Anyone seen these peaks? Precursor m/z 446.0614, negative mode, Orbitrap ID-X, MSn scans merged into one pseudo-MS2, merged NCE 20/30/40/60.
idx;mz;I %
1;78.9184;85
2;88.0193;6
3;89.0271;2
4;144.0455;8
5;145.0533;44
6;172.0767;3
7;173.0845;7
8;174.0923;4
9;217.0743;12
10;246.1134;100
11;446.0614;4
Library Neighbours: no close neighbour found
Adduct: [M-H]-
Formula: C21H22BrNO5
Diagnostic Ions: 78.9184 = bromide
Rdbe: 11
Name: ethyl 4-(6-bromo-1,3-benzodioxol-5-yl)-2-ethyl-5-oxo-1,4,5,6,7,8-hexahydro-3-quinolinecarboxylate
Smiles: CCOC(=O)C1=C(CC)NC2=C(C(=O)CCC2)C1c1cc2c(cc1Br)OCO2
